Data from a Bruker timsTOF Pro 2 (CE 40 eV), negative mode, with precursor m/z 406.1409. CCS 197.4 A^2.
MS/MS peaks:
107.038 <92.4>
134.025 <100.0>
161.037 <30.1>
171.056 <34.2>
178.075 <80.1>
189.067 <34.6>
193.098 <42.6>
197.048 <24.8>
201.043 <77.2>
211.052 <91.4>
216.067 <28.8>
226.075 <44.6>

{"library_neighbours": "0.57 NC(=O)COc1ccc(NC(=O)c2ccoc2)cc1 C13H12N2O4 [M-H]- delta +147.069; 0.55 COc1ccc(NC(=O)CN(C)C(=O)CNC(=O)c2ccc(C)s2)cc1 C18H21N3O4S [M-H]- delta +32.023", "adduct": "[M-H]-", "candidate_formulas": "C22H21N3O5 (+0.1 ppm), C11H25F3N7O2PS (+0.4 ppm), C14H31ClFN3O3S2 (+0.6 ppm), C14H29Cl2F2N5S (-1.7 ppm), C16H24F6NO2P (+8.1 ppm); 146 CHNOPSFCl formulas within 10 ppm", "formula": "C22H21N3O5", "rdbe": "14", "smiles": "COc1ccc(NC(=O)C(C)NC(=O)c2ccccc2NC(=O)c2ccco2)cc1"}
